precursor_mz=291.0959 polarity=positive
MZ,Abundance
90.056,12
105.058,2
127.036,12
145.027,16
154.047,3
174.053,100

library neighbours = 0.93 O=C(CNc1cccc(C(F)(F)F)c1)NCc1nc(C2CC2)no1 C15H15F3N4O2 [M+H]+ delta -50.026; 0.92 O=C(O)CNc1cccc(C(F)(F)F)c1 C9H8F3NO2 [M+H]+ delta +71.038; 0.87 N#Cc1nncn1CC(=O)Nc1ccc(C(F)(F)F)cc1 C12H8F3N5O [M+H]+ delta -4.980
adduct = [M+H]+
candidate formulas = C8H19ClN2O7 (+1.9 ppm), C12H13F3N2O3 (+2.7 ppm), C17H16ClFO (+4.3 ppm); 43 CHNOPSFCl formulas within 10 ppm
formula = C12H13F3N2O3
fragments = 174.053 C8H7F3N+; 145.027 C7H4F3+; 90.056 C3H8NO2+
smiles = COC(=O)CNC(=O)CNc1cccc(C(F)(F)F)c1
instrument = Bruker timsTOF Pro 2
collision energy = stepped 20/40/60 eV
ccs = 166.7
